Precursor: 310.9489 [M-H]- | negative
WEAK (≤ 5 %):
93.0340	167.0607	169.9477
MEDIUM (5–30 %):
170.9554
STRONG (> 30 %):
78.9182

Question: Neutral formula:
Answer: C11H9BrN2O2S
Question: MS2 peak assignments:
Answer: 170.9554 C5H4BrN2-; 169.9477 C5H3BrN2-; 78.9182 Br-
Question: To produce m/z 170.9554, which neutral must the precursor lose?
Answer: C6H4O2S
Question: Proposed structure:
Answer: O=S(=O)(Nc1ccc(Br)cn1)c1ccccc1
Question: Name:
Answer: N-(5-bromopyridin-2-yl)benzenesulfonamide
Question: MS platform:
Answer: Orbitrap ID-X
Question: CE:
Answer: NCE 60
